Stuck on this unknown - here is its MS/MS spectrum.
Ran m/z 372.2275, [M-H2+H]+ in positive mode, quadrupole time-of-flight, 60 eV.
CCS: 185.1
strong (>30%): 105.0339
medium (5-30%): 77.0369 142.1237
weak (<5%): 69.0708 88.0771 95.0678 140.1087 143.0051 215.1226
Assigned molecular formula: C21H31N3O3
Best-matching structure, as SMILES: c1(C(=O)N2CCCC(C(=O)NC3CCN(CCOC)CC3)C2)ccccc1
